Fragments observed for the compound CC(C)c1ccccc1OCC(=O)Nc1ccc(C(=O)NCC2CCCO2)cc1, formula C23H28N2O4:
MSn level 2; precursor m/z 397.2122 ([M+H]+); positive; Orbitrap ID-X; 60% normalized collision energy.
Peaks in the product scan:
91.0539:11[C7H7+] 92.0491:6[C6H6N+] 95.0124:8[C5H3O2+] 104.0492:13[C7H6N+] 105.0569:96[C7H7N+] 120.0441:95[C7H6NO+] 121.0281:29 121.0645:37[C8H9O+] 123.0676:8[C7H9NO+] 132.0442:98[C8H6NO+] 133.0520:74[C8H7NO+] 137.0469:10 149.0960:14[C10H13O+] 160.0391:100[C9H6NO2+] 161.0469:13[C9H7NO2+] 296.1292:20
